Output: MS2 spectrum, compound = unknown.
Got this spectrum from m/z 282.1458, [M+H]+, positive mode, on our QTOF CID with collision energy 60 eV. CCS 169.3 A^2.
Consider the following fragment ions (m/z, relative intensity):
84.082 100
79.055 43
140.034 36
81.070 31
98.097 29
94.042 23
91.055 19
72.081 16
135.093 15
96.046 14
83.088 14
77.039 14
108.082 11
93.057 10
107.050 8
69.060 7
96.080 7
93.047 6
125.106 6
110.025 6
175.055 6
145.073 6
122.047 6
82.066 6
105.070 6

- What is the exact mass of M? 281.1376
- Assign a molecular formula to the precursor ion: C13H20N3O4+
- Propose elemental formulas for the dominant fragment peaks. 140.034 C6H6NO3+; 135.093 C8H11N2+; 98.097 C6H12N+; 91.055 C7H7+; 84.082 C5H10N+; 81.070 C6H9+; 79.055 C6H7+; 72.081 C4H10N+
- Peak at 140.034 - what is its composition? C6H6NO3+
- Neutral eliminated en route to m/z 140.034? C7H14N2O
- Is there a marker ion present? 84.082 = tetrahydropyridinium (piperidine type)
- Suggest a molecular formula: C13H19N3O4
- Double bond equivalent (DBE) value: 6
- What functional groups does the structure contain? amide, lactam, methoxy
- Write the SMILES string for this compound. COCc1nc(C(=O)NC2CCC(=O)NC2(C)C)co1
- Name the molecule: N-(2,2-dimethyl-6-oxopiperidin-3-yl)-2-(methoxymethyl)-1,3-oxazole-4-carboxamide
